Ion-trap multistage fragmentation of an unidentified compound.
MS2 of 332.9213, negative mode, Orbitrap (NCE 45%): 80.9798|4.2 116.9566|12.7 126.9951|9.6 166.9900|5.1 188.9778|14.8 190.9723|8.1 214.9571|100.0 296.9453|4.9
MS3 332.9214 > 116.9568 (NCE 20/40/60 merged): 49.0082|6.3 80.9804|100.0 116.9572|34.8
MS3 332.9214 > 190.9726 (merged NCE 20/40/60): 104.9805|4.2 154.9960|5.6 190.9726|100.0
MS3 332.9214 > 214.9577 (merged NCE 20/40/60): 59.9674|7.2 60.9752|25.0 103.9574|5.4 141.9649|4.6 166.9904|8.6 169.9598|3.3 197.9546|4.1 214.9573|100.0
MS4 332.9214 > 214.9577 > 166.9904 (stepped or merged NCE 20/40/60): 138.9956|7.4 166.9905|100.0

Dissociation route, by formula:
C12H7Cl2O3S2- -(C8H5ClO3S)-> C4H2ClS-
C12H7Cl2O3S2- -(C4H3ClS)-> C8H4ClO3S- -(OS)-> C8H4ClO2-
1. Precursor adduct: [M-H]-
2. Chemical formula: C12H8Cl2O3S2
3. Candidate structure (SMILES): O=C(CS(=O)(=O)c1ccc(Cl)cc1)c1ccc(Cl)s1
